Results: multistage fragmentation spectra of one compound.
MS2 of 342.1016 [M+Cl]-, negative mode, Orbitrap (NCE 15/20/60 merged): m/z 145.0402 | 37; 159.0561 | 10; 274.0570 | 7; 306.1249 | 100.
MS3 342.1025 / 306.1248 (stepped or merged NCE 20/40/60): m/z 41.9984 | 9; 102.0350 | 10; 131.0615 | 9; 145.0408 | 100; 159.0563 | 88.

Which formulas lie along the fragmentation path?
C18H17ClN3O2-, minus ClH gives C18H16N3O2-
From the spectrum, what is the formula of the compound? C18H17N3O2
Canonical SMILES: Cc1ccc(C)c(NC(=O)Cn2cnc3ccccc3c2=O)c1
